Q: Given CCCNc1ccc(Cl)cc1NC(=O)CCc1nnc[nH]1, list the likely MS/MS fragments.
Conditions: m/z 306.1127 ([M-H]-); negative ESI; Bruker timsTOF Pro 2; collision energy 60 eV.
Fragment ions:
81.0332	13
94.0409	37	C4H4N3-
115.0304	7	C7H3N2-
129.0460	20	C8H5N2-
151.0072	26	C7H4ClN2-
164.0149	23
165.0231	100	C8H6ClN2-
167.0496	6
